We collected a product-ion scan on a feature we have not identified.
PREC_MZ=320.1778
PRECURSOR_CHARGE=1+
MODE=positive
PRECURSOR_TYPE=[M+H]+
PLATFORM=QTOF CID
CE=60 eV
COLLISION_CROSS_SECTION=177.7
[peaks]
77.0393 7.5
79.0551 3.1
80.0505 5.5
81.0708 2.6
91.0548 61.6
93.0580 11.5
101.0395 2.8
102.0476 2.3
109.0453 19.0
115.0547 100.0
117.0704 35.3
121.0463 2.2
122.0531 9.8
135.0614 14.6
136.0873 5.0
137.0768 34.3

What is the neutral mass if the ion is [M+H]+? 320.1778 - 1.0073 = 319.1705 Da.
24 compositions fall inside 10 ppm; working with C17H22FN3O2 (+2.9 ppm; RDBE 8).
My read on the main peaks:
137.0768 C9H10F+, loss of C8H13N3O2
136.0873 C7H10N3+, loss of C10H13FO2
135.0614 C9H8F+, loss of C8H15N3O2
122.0531 C8H7F+, loss of C9H16N3O2
117.0704 C9H9+, loss of C8H14FN3O2
115.0547 C9H7+, loss of C8H16FN3O2
109.0453 C7H6F+, loss of C10H17N3O2; fluorobenzyl
Each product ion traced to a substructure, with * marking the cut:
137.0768 *C(C)c1ccc(F)cc1C
135.0614 *C(C)c1ccc(F)cc1C
117.0704 *c1ccc(C(*)C)c(C)c1
115.0547 *c1ccc(C(*)C)c(C)c1
So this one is 4-({1-[(1S)-1-(4-fluoro-2-methylphenyl)ethyl]-1H-1,2,3-triazol-4-yl}methyl)oxan-4-ol, C17H22FN3O2, with SMILES Cc1cc(F)ccc1C(C)n1cc(CC2(O)CCOCC2)nn1.
